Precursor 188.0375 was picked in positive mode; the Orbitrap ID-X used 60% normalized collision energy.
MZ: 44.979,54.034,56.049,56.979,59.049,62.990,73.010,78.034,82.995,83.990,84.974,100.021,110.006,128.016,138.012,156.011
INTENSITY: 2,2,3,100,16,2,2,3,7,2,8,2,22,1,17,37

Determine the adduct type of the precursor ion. [M+H]+
Annotated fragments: 156.011 C6H6NO2S+; 110.006 C5H4NS+; 59.049 C3H7O+
Fragment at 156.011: C6H6NO2S+
What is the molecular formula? C7H9NO3S
What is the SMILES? COC(C)c1nc(C(=O)O)cs1
